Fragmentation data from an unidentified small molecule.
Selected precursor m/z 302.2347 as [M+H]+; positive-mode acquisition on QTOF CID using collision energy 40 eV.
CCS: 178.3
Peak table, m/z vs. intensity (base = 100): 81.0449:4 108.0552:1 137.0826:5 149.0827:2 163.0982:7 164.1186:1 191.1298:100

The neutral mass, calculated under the [M+H]+ assumption, is 302.2347 - 1.0073 = 301.2274 Da.
10 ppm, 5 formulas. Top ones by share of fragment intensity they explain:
C14H28FN5O -1.2 ppm, 3%
C17H27N5 +2.6 ppm, 100%
C16H32ClN3 -3.5 ppm, 95%
C16H31NO4 +7.0 ppm, 95%
C14H31N5S -8.6 ppm, 3%
Given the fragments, C17H27N5 is the most plausible formula (+2.6 ppm; RDBE 7).
Reading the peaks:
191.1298 C10H15N4+, loss of C7H13N
163.0982 C8H11N4+, loss of C9H17N
137.0826 C6H9N4+, loss of C11H19N
81.0449 C4H5N2+, loss of C13H23N3
Fragments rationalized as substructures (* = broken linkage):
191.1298 *CC1CCCN1c1cc(NC)ncn1
137.0826 *CN(*)c1cc(NC)ncn1
81.0449 *c1cc(*)ncn1
Structure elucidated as CNc1cc(N2CCCC2CNCC2CC=CCC2)ncn1; its formula is C17H27N5.
